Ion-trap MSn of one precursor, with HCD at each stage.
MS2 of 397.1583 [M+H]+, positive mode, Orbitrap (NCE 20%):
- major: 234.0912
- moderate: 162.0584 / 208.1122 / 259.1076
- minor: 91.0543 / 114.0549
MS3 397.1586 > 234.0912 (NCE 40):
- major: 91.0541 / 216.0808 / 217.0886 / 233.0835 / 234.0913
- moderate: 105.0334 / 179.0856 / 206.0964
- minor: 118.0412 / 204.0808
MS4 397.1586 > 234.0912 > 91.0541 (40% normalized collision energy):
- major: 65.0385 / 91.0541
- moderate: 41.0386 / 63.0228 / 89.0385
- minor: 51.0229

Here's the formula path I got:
C22H25N2O3S+ -(C6H13NO2S)-> C16H12NO+ -(C9H5NO)-> C7H7+
What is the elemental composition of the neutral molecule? C22H24N2O3S
Any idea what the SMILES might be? COC(=O)C(CCSC)NC(=O)c1cc2ccccc2n1Cc1ccccc1
